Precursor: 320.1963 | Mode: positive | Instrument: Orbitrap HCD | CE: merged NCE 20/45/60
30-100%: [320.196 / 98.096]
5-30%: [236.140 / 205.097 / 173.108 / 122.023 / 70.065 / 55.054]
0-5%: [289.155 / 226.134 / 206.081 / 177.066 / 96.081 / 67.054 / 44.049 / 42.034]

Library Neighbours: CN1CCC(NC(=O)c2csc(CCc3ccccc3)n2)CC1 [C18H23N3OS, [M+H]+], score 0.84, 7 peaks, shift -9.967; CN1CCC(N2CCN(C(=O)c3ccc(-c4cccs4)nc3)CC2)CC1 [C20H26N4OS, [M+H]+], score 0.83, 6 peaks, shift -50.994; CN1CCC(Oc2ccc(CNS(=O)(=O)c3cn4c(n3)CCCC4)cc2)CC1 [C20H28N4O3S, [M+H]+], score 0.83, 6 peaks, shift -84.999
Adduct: [M+H]+
Candidate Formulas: C17H25N3O3 (-1.8 ppm), C17H28ClF2N (+3.7 ppm), C10H25N9OS (-3.9 ppm); 8 CHNOPSFCl formulas within 5 ppm
Formula: C17H25N3O3
Name: N-(1-methylpiperidin-4-yl)-2-(oxan-4-yloxy)pyridine-4-carboxamide
Smiles: CN1CCC(NC(=O)c2ccnc(OC3CCOCC3)c2)CC1
